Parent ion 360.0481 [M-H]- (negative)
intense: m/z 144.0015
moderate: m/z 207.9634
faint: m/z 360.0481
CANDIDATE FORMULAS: C15H17ClFNO4S (+0.8 ppm), C11H18F2NO6PS (-1.9 ppm), C13H8FN7O5 (-4.8 ppm); 66 CHNOPSFCl formulas within 5 ppm
FORMULA: C15H17ClFNO4S
FRAGMENTS: 144.0015 C6H4ClFN-
RDBE: 7
SMILES: CCOC(=O)C1=CCCCC1S(=O)(=O)Nc1ccc(F)cc1Cl
INSTRUMENT: Orbitrap ID-X
COLLISION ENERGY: NCE 15
